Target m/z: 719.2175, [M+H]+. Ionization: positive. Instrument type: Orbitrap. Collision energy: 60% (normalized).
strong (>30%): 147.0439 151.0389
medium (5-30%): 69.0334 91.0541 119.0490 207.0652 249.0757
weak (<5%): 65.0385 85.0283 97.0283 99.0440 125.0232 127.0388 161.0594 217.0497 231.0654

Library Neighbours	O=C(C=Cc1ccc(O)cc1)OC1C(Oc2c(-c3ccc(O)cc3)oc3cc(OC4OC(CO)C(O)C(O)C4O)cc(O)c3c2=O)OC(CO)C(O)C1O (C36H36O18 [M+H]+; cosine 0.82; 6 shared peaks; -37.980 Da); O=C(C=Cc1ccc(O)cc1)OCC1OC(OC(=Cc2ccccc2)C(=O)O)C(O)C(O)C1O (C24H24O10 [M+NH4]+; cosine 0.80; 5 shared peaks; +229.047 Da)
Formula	C34H38O17
Precursor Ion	C34H39O17+
Diagnostic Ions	147.0439 = coumaroyl acylium, 91.0541 = benzyl/tropylium
Class	Organic oxygen compounds > Organooxygen compounds
Smiles	C1(Oc2cc(C)c(-c3cc(OC)cc(=O)o3)c(OC3OC(CO)C(O)C(O)C3OC(=O)C=Cc3ccc(O)cc3)c2)OC(CO)C(O)C(O)C1O
Name	Aloenin B
Reported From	Aloe vera, Aloe ferox, Aloe castellorum, Aloe africana
